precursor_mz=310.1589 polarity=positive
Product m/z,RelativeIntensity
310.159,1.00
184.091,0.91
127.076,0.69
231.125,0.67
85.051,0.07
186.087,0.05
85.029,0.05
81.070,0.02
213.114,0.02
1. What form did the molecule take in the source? [M+H]+
2. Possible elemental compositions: C15H23N3O2S (+1.7 ppm), C10H24ClN7S (+4.5 ppm), C12H22ClF2N5 (-5.0 ppm), C11H23N3O7 (-6.4 ppm), C7H19F4N7O2 (-6.5 ppm); 26 CHNOPSFCl formulas within 10 ppm
3. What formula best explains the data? C15H23N3O2S
4. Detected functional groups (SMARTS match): amide
5. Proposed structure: O=C(CCC1CCCO1)Nc1nnc(C2CCCCC2)s1
6. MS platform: Bruker timsTOF Pro 2
7. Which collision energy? 20 eV
8. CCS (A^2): 175.6
